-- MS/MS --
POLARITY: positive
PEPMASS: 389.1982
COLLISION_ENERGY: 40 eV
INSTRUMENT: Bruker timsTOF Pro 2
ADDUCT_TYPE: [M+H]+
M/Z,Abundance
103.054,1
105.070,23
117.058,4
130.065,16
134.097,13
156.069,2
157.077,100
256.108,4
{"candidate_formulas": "C16H24N10S (+0.8 ppm), C23H24N4O2 (+2.6 ppm), C14H30ClFN4O5 (+5.3 ppm), C20H28N4O2S (-6.1 ppm), C15H32O11 (-9.1 ppm); 89 CHNOPSFCl formulas within 10 ppm", "formula": "C23H24N4O2", "fragments": "256.108 C14H14N3O2+, 157.077 C10H9N2+, 134.097 C9H12N+, 130.065 C9H8N+, 117.058 C8H7N+, 105.070 C8H9+", "groups": "amide; lactam; benzene ring; pyrazole", "smiles": "O=C(NCc1ccccc1-n1cccn1)C1CC(=O)N(CCc2ccccc2)C1"}
